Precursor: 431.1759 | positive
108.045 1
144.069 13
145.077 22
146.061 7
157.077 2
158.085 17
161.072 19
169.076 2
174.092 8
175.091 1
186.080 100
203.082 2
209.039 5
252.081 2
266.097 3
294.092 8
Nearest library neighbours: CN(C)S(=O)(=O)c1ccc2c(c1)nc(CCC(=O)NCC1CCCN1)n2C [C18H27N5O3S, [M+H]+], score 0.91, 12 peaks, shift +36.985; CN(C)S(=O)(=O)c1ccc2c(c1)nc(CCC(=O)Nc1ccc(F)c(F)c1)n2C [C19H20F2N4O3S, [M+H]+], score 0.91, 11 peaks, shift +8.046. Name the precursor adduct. [M+H]+. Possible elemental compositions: C21H26N4O4S (+2.7 ppm), C15H26ClF3N6O3 (-4.8 ppm), C23H30ClF3S (-5.3 ppm), C17H28FN6O2PS (-6.9 ppm), C16H29ClF6N2S (+9.8 ppm); 182 CHNOPSFCl formulas within 10 ppm. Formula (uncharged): C21H26N4O4S. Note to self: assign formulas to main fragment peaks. 174.092 C11H12NO+, 158.085 C10H10N2+, 146.061 C9H8NO+, 145.077 C9H9N2+, 144.069 C9H8N2+. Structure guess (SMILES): O=S(=O)(c1ccc2c(c1)nc(CCC(=O)Nc1ccc(OCC)cc1)n2C)N(C)C. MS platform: Bruker timsTOF Pro 2. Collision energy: 60 eV. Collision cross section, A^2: 215.8.
